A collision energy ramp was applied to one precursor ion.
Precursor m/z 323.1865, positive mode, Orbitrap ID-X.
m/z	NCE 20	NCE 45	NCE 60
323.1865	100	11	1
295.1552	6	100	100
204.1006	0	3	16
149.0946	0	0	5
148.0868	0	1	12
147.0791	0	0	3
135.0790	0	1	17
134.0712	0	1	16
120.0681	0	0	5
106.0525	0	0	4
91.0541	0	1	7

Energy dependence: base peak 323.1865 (C19H23N4O+) at low CE -> 295.1552 (C17H19N4O+) at high CE.
Precursor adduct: [M+H]+. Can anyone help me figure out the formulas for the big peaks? 295.1552 C17H19N4O+, 204.1006 C10H12N4O+, 148.0868 C8H10N3+, 135.0790 C7H9N3+, 134.0712 C7H8N3+. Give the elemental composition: C19H22N4O. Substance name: 1-Benzyl-4-(6-cyclobutylpyrimidin-4-yl)piperazin-2-one. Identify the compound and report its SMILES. O=C1CN(c2cc(C3CCC3)ncn2)CCN1Cc1ccccc1.
